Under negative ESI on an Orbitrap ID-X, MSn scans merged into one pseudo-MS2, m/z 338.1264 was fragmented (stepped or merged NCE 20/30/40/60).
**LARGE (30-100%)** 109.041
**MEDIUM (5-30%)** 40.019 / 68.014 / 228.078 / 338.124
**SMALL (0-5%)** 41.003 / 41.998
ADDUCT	[M-H]-
FORMULA	C17H17N5O3
FRAGMENTS	228.078 C12H10N3O2-, 109.041 C5H5N2O-, 40.019 C2H2N-
SMILES	Cc1nccc(OC2CCN(C(=O)c3cc(-c4ccco4)[nH]n3)C2)n1
